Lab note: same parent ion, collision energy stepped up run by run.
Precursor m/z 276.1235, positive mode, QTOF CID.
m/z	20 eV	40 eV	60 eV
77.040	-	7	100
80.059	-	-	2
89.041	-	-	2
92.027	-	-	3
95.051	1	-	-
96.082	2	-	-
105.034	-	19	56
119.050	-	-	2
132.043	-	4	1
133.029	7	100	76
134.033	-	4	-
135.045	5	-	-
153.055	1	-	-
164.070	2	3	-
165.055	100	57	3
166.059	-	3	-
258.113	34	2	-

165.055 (C9H9O3+) dominates at low energy and 77.040 (C6H5+) at high energy.
{"adduct": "[M+H]+", "fragments": "258.113 C15H16NO3+; 165.055 C9H9O3+; 133.029 C8H5O2+; 105.034 C7H5O+; 77.040 C6H5+", "formula": "C15H17NO4", "smiles": "COc1ccc(CNC(=O)C2CC=CC2)cc1C(=O)O"}
